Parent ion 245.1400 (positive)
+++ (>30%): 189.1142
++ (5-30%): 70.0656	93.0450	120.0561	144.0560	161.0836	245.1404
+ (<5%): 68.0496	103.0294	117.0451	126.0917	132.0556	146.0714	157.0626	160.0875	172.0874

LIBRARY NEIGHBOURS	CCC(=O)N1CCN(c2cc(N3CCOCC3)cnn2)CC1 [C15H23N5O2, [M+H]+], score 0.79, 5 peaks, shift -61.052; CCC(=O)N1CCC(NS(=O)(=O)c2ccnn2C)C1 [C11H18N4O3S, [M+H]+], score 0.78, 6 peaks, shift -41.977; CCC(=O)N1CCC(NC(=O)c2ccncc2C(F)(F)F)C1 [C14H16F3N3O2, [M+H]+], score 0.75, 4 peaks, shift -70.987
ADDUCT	[M+H]+
FORMULA	C13H16N4O
PRECURSOR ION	C13H17N4O+
SMILES	CCC(=O)N1CCC(Nc2ccc(C#N)nc2)C1
INSTRUMENT	Bruker timsTOF Pro 2
COLLISION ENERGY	20/40/60 eV combined
CCS	162.2
